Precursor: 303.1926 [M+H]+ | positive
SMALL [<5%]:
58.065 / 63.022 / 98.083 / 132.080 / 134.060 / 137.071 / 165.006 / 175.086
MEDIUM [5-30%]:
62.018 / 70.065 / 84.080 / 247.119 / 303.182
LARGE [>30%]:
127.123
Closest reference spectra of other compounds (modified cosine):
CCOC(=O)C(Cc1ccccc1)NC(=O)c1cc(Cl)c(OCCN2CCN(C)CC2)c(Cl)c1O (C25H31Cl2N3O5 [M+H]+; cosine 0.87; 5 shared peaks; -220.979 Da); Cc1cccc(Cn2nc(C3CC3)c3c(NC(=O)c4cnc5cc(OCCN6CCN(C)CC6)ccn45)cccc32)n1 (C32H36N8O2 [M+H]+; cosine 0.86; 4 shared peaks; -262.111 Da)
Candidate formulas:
C15H22N6O (-0.6 ppm), C15H30N2S2 (+0.9 ppm), C7H24ClFN10 (-1.6 ppm), C10H22F4N6 (+3.7 ppm), C14H26N2O5 (+3.8 ppm); 8 CHNOPSFCl formulas within 5 ppm
Which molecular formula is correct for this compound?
C15H22N6O
How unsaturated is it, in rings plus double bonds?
8
Can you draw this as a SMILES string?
COc1cccc(-c2cn(CCN3CCN(C)CC3)nn2)n1
Which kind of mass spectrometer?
Orbitrap ID-X
CE:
NCE 30
